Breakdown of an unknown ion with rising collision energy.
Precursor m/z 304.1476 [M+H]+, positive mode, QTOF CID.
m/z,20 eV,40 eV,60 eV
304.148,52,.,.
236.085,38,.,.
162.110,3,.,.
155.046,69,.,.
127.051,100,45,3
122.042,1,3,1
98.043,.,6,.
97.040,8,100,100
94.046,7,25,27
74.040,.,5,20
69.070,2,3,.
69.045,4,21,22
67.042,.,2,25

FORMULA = C13H19F2N3O3
SMILES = Cc1noc(COCC(=O)N(CC(F)F)CC2CCC2)n1
NAME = N-(cyclobutylmethyl)-N-(2,2-difluoroethyl)-2-[(3-methyl-1,2,4-oxadiazol-5-yl)methoxy]acetamide
